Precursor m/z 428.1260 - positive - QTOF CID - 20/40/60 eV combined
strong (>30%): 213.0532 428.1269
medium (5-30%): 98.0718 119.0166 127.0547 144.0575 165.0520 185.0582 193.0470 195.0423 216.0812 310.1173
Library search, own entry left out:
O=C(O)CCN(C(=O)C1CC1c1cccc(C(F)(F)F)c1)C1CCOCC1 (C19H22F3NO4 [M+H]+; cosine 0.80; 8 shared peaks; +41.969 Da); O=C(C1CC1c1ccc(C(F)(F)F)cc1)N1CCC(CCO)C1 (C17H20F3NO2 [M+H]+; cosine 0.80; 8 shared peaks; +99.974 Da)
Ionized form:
[M+H]+
Elemental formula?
C19H20F3N3O3S
Annotated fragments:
213.0532 C11H8F3O+, 195.0423 C11H6F3+, 185.0582 C10H8F3+, 127.0547 C10H7+, 98.0718 C4H8N3+
Top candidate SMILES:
Cc1cc(NC(=O)C2CC2c2ccc(C(F)(F)F)cc2)n(C2CCS(=O)(=O)C2)n1
